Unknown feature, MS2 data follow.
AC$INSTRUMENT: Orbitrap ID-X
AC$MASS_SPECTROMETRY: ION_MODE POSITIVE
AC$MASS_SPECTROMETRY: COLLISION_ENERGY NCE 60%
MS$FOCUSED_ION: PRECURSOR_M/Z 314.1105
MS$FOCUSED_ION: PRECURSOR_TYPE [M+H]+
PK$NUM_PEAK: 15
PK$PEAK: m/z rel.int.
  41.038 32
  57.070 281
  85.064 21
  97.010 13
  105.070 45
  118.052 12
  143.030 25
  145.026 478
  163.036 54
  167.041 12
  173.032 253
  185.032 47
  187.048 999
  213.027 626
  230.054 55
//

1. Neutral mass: 313.1038
2. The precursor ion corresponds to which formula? C14H15F3N3O2+
3. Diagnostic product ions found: 57.070 = butyl cation
4. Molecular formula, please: C14H14F3N3O2
5. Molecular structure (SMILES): CCCCC(=O)Nc1nnc(-c2ccc(C(F)(F)F)cc2)o1
